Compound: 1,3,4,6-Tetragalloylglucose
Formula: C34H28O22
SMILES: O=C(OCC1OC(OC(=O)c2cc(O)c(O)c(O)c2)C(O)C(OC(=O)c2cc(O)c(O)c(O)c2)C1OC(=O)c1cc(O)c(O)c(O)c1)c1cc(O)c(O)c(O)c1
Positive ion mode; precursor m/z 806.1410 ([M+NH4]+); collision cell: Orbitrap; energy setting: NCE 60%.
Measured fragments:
51.023,0.02 79.018,0.11[C5H3O+] 97.028,0.03[C5H5O2+] 107.013,0.03[C6H3O2+] 109.028,0.03[C6H5O2+]
125.023,0.05[C6H5O3+] 143.034,0.11[C6H7O4+] 153.018,1.00[C7H5O4+]
